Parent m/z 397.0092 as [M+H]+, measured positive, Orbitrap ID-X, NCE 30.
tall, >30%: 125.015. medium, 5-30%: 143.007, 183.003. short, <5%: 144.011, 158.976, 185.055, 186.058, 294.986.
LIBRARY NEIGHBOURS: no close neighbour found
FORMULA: C18H15Cl3N2S
FRAGMENTS: 183.003 C9H8ClS+; 125.015 C7H6Cl+
DIAGNOSTIC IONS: 125.015 = chlorobenzyl
CLASS: Benzene and substituted derivatives / Halobenzenes
GROUPS: thioether, benzene ring, imidazole, aryl chloride
SMILES: Clc1ccc(CSC(Cn2ccnc2)c2ccc(Cl)cc2Cl)cc1
